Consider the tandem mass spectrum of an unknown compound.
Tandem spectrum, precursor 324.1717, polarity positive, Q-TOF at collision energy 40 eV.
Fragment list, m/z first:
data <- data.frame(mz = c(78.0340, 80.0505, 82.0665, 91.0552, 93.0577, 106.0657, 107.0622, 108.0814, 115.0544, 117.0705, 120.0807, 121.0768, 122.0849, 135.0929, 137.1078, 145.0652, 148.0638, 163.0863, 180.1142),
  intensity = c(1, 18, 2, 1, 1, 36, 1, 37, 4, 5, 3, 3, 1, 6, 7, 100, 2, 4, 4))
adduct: [M+H]+
neutral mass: 323.1634
precursor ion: C19H22N3O2+
fragments: 145.0652 C10H9O+, 137.1078 C8H13N2+, 108.0814 C7H10N+, 106.0657 C7H8N+, 80.0505 C5H6N+
formula: C19H21N3O2
rdbe: 11
groups: urea; benzene ring; pyridine; furan
smiles: Cc1c(CNC(=O)N(C)C(C)c2cccnc2)oc2ccccc12
